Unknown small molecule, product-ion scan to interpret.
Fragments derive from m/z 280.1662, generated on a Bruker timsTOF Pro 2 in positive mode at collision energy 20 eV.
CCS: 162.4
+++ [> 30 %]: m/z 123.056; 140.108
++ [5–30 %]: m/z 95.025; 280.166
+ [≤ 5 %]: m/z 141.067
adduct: [M+H]+
formula: C14H21N3O3
rdbe: 6
smiles: CCn1cc(C(=O)N2CCCCC2CCC(=O)O)cn1
